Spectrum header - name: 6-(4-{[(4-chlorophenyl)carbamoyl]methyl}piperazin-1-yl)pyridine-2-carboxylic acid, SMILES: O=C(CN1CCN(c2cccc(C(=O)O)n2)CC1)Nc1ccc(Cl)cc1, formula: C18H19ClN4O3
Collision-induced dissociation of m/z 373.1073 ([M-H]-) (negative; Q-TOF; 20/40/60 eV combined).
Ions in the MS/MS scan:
dominant [30-100%] | 126.0115 [C6H5ClN-] 329.1182 [C17H18ClN4O-] 373.1080 [C18H18ClN4O3-]
minor [0-5%] | 93.0464 [C5H5N2-] 119.0612 [C7H7N2-]
